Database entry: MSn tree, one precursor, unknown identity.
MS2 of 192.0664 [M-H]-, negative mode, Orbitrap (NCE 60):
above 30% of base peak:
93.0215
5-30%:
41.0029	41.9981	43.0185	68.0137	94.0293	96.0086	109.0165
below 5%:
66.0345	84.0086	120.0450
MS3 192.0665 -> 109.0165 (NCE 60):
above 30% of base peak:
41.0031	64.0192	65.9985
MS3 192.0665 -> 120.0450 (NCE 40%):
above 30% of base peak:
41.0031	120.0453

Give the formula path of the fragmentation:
C10H10NO3- -(C5H7O)-> C5H3NO2-
C10H10NO3- -(C3H4O2)-> C7H6NO-
{"formula": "C10H11NO3", "smiles": "c1cnc(OC2CCC2)cc1C(=O)O", "name": "2-cyclobutoxypyridine-4-carboxylic acid"}
